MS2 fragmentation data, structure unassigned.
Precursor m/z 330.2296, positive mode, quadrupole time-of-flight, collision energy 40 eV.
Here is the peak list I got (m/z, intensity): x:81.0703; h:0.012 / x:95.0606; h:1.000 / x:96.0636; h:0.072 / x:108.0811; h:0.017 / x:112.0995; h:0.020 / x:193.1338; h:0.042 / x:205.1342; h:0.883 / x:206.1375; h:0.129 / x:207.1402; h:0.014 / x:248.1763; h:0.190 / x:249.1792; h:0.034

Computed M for [M+H]+: 330.2296 - 1.0073 = 329.2223
The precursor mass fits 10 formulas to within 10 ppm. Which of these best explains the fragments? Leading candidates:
C15H28FN5O2 -1.2 ppm, 82%
C18H27N5O +2.3 ppm, 90%
C16H32N3O2P -2.7 ppm, 47%
C17H32ClN3O -3.2 ppm, 44%
C15H31N5OS -7.9 ppm, 46%
Formula C18H27N5O matches the most product ion signal (+2.3 ppm, 8 rings plus double bonds).
How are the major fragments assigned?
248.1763 C14H22N3O+, loss of C4H6N2
205.1342 C12H17N2O+, loss of C6H11N3
193.1338 C11H17N2O+, loss of C7H11N3
95.0606 C5H7N2+, loss of C13H21N3O
Bond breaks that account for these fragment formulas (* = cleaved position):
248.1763 *CN1CCCN(C(=O)C2(C#N)CCCCC2)CC1
95.0606 *Cc1nccn1C
Identified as C1CCN(C(=O)C2(C#N)CCCCC2)CCN1Cc1nccn1C (molecular formula C18H27N5O).
